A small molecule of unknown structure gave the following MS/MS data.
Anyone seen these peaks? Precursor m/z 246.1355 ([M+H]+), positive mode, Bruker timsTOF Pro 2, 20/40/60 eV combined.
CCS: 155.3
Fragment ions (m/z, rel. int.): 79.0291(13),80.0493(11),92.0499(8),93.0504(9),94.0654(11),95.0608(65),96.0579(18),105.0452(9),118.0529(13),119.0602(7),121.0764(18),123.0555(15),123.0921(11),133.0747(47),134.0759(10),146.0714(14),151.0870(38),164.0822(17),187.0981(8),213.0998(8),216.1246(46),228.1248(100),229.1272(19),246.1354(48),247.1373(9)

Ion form [M+H]+; neutral M computed as 246.1355 - 1.0073 = 245.1282.
Considering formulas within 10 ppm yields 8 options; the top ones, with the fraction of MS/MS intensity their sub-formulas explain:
C12H15N5O +2.3 ppm, 81%
C9H16FN5O2 -2.4 ppm, 71%
C10H20N3O2P -4.4 ppm, 42%
C11H20ClN3O -5.2 ppm, 22%
C11H19NO5 +7.8 ppm, 38%
C12H15N5O (+2.3 ppm, RDBE 8) gives the best fit to the product ions.
Interpreting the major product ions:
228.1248 C12H14N5+, loss of water (H2O)
216.1246 C11H14N5+, loss of formaldehyde (CH2O)
164.0822 C8H10N3O+, loss of C4H6N2
151.0870 C8H11N2O+, loss of C4H5N3
133.0747 C8H9N2+, loss of C4H7N3O
121.0764 C7H9N2+, loss of C5H7N3O
95.0608 C5H7N2+, loss of C7H9N3O
Possible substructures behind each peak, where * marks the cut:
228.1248 *CCC(Nc1cnccn1)C(*)c1cnn(C)c1
216.1246 *CC(Nc1cnccn1)C(*)c1cnn(C)c1
164.0822 *C1OCCC1Nc1cnccn1
151.0870 *C1CCOC1c1cnn(C)c1
Compound: Cn1cc(C2OCCC2Nc2cnccn2)cn1; Formula: C12H15N5O
